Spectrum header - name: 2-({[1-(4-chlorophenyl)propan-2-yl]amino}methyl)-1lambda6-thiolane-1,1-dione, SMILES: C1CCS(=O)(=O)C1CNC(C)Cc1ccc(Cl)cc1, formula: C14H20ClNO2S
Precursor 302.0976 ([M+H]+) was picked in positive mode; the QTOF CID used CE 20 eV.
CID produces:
**+++ [> 30 %]** 150.0590 [C5H12NO2S+], 153.0473 [C9H10Cl+], 302.0982 [C14H21ClNO2S+], 125.0157 [C7H6Cl+]
**+ [≤ 5 %]** 133.0325 [C5H9O2S+]
CCS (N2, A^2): 167.0
